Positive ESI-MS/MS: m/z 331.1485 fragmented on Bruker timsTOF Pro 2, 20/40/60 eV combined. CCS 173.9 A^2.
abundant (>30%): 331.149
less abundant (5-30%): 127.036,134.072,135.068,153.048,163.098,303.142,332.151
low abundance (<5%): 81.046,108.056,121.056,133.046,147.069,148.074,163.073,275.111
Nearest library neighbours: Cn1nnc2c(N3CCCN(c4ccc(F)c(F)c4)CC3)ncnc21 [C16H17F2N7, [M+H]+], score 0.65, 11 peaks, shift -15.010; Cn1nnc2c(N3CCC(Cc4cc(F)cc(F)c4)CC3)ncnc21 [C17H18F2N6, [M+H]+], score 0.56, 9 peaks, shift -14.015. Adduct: [M+H]+. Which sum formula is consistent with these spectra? C16H16F2N6. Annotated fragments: 133.046 C9H6F+, 127.036 C7H5F2+. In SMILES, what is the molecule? Cn1nnc2c(N3CCCC(c4ccc(F)c(F)c4)C3)ncnc21.
